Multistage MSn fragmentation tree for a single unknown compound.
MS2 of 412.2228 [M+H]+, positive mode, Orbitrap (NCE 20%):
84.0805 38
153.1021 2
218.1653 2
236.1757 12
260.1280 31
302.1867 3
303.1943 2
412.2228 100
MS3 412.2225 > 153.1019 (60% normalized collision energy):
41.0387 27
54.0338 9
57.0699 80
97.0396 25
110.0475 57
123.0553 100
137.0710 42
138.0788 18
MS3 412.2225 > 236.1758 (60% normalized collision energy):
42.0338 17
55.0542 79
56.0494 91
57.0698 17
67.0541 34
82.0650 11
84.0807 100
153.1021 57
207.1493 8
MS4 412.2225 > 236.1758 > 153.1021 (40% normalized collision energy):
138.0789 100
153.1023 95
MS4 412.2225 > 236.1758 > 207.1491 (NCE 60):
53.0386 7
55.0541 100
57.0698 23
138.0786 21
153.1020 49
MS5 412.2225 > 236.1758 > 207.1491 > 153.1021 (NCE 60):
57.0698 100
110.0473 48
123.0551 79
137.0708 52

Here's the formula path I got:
C23H30N3O4+ -(C15H17NO3)-> C8H13N2O+
C23H30N3O4+ -(C10H8O3)-> C13H22N3O+ -(C5H9N)-> C8H13N2O+
C23H30N3O4+ -(C10H8O3)-> C13H22N3O+ -(CH3N)-> C12H19N2O+ -(C4H6)-> C8H13N2O+
Question: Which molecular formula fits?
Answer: C23H29N3O4
Question: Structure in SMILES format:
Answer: CC(C)(C)c1ccc(OCC2CCN(C(=O)CC3COc4ccccc4O3)C2)nn1
